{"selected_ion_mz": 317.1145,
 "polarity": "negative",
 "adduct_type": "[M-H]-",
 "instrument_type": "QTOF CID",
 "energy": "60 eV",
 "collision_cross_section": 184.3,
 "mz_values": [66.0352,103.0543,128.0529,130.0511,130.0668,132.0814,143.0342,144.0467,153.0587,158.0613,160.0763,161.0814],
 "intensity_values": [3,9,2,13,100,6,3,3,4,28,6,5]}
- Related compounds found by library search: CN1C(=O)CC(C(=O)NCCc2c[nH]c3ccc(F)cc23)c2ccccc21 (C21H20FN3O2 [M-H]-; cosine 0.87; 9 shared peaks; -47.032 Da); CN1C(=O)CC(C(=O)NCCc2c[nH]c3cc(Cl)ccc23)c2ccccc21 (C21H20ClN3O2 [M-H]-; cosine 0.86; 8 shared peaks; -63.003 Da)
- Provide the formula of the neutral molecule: C16H18N2O5
- Note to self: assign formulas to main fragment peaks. 158.0613 C10H8NO-; 132.0814 C9H10N-; 130.0668 C9H8N-; 130.0511 C5H8NO3-; 103.0543 C8H7-
- Structural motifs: carboxylic acid; amide; lactam; benzene ring; morpholine
- Resolved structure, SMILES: CN1C(=O)CC(C(=O)N2CCOCC2C(=O)O)c2ccccc21
- Compound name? 4-(1-methyl-2-oxo-1,2,3,4-tetrahydroquinoline-4-carbonyl)morpholine-3-carboxylic acid
